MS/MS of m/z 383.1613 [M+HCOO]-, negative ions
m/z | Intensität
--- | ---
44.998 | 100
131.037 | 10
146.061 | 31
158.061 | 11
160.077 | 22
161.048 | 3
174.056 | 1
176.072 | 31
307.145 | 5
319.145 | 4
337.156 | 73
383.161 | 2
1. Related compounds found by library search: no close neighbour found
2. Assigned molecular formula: C20H22N2O3
3. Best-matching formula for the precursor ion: C21H23N2O5-
4. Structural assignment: CNC(=O)c1cccc(CCNC(=O)c2cccc3c2CCOC3)c1
5. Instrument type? Orbitrap ID-X, MSn scans merged into one pseudo-MS2
6. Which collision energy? stepped or merged NCE 15/20/40/60
